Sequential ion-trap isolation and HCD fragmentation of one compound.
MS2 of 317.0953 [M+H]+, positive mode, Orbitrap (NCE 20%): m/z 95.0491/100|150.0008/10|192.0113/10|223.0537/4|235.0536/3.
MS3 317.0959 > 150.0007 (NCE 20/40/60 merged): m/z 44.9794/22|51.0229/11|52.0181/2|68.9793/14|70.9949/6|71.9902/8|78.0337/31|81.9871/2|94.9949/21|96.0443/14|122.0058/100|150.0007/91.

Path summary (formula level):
C16H17N2O3S+ -(C9H13NO2)-> C7H4NOS+
formula: C16H16N2O3S
smiles: Cc1ccc(CN(C)C(=O)c2c(-c3cccs3)noc2C)o1
